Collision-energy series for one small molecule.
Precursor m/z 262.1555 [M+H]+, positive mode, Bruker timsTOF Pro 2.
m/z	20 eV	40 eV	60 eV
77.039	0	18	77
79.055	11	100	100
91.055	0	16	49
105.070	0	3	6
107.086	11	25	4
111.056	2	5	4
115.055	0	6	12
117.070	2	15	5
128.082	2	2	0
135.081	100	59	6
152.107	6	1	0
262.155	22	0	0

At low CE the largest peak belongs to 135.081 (C9H11O+); by high CE, 79.055 (C6H7+) is largest.
{"fragments": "135.081 C9H11O+, 117.070 C9H9+, 115.055 C9H7+, 107.086 C8H11+, 91.055 C7H7+, 79.055 C6H7+, 77.039 C6H5+", "formula": "C14H19N3O2", "smiles": "Cc1noc(CCNC(=O)C2C3C4CCC(C4)C23)n1"}
